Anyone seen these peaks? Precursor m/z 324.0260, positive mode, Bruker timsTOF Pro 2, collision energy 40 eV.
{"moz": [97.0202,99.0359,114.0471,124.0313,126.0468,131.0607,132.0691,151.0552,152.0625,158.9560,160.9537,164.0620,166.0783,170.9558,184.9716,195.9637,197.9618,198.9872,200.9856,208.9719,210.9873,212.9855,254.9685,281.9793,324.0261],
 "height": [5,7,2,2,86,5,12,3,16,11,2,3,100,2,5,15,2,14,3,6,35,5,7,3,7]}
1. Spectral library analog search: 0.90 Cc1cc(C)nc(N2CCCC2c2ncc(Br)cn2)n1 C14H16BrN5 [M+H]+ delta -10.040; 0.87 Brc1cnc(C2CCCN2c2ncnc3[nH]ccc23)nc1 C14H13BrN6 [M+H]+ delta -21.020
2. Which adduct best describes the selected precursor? [M+H]+
3. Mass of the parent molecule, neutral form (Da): 323.0182
4. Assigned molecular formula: C12H11BrFN5
5. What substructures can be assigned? pyrrolidine, pyrimidine, aryl fluoride, aryl bromide
6. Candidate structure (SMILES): Fc1cnc(N2CCCC2c2ncc(Br)cn2)nc1
